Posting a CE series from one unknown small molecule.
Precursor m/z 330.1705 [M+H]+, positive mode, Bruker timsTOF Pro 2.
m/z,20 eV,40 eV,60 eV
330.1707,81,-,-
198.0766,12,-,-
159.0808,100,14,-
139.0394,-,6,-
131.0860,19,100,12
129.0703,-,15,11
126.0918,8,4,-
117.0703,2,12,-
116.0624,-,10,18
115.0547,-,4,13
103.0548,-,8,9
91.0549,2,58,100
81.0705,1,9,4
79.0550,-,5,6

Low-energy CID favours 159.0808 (C11H11O+), whereas high-energy CID favours 91.0549 (C7H7+).
FORMULA: C19H23NO4
SMILES: O=C(N1CC2COCCC2(C(=O)O)C1)C1(Cc2ccccc2)CC1
NAME: (3aS,7aS)-2-(1-benzylcyclopropanecarbonyl)-octahydropyrano[3,4-c]pyrrole-7a-carboxylic acid
